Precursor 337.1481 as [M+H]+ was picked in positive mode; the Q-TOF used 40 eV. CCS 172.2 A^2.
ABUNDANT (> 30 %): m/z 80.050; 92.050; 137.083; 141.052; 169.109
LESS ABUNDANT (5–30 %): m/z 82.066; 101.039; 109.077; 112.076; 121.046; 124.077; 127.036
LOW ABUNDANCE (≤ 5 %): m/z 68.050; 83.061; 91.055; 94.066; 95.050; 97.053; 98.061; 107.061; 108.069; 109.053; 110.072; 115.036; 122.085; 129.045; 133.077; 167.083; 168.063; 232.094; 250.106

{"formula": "C16H18F2N4O2", "smiles": "C1(c2c[nH]nn2)CN(C(=O)CCc2cccc(F)c2F)CC1OC"}
